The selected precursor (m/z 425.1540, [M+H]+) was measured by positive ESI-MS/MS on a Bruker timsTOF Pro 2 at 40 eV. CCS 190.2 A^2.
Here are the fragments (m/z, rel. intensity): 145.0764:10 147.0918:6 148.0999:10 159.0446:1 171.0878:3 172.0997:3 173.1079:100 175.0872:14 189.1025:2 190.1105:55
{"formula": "C23H24N2O4S", "smiles": "CCOc1ccc(S(=O)(=O)N2CCCc3cccc(NC(C)=O)c32)c2ccccc12"}
